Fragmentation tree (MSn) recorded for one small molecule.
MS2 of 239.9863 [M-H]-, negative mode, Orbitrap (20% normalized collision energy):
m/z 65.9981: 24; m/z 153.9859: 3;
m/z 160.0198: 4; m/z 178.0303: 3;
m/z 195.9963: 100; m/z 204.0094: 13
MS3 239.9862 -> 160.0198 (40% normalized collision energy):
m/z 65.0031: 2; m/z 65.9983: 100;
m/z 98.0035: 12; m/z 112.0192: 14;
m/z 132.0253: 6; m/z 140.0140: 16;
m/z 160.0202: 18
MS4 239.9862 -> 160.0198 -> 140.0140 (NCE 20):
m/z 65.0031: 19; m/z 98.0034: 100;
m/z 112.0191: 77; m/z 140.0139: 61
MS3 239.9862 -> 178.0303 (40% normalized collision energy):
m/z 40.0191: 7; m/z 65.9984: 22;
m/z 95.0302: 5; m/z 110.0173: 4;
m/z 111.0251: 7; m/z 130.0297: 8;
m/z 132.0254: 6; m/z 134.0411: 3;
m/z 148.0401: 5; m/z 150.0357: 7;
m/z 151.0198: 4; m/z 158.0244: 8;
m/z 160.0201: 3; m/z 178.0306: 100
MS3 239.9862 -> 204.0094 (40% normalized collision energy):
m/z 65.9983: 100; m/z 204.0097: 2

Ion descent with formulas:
C10H4ClFNO3- -(CHClO2)-> C9H3FNO- -(FH)-> C9H2NO-
C10H4ClFNO3- -(ClH)-> C10H3FNO3-
What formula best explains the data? C10H5ClFNO3
Annotation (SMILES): O=C(O)c1cnoc1-c1ccc(F)cc1Cl
